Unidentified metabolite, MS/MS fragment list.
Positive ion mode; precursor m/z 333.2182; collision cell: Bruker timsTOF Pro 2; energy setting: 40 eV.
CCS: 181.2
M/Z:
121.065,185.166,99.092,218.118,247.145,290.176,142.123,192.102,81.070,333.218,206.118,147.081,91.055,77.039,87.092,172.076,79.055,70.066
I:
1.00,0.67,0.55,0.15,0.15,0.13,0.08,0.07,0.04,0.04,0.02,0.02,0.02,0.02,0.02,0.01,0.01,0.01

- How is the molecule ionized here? [M+H]+
- Monoisotopic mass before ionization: 332.2100
- Which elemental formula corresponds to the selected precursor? C19H29N2O3+
- Main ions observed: 247.145 C14H19N2O2+; 218.118 C13H16NO2+; 185.166 C10H21N2O+; 121.065 C8H9O+; 99.092 C5H11N2+
- The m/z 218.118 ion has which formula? C13H16NO2+
- How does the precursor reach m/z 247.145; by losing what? C5H10O
- Diagnostic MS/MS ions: 121.065 = methoxybenzyl; 91.055 = benzyl/tropylium
- What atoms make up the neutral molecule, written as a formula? C19H28N2O3
- Anyone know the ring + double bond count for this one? 7
- Substructure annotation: amide, methoxy, tertiary amine, benzene ring, piperazine
- Elucidated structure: COc1ccc(CC(=O)N2CCN(CCC3CCCO3)CC2)cc1
